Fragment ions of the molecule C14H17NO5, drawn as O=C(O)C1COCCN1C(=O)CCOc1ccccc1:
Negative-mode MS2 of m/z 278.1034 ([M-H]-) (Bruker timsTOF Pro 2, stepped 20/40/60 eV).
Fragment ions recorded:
strong (>30%): 93.034 184.062
medium (5-30%): 71.013
weak (<5%): 140.072
CCS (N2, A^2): 232.8
